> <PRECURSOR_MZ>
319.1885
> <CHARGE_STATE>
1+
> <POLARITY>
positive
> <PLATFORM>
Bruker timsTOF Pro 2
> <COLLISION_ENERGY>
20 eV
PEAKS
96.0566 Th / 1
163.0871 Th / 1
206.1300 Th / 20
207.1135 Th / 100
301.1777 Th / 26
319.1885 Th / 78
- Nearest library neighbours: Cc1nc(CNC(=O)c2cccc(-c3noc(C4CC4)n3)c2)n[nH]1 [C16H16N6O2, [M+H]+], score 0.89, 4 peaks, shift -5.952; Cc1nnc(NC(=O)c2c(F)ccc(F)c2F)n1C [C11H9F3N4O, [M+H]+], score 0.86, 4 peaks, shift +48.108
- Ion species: [M+H]+
- Composition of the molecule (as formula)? C15H22N6O2
- Major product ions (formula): 301.1777 C15H21N6O+; 207.1135 C11H15N2O2+; 206.1300 C11H16N3O+
- So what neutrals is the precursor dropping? H2O (water) to 301.1777
- Putative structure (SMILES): n1[nH]c(CNC(=O)c2nn(CC)c3c2CC(C)OC3C)nc1C
